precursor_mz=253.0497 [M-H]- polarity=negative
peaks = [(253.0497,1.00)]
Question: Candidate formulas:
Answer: C16H11FS (+1.7 ppm), C7H11F5O4 (-3.0 ppm), C15H10O4 (-3.7 ppm); 17 CHNOPSFCl formulas within 5 ppm
Question: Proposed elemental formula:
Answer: C15H10O4
Question: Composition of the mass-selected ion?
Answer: C15H9O4-
Question: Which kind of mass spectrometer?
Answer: Orbitrap ID-X
Question: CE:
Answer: 20% (normalized)
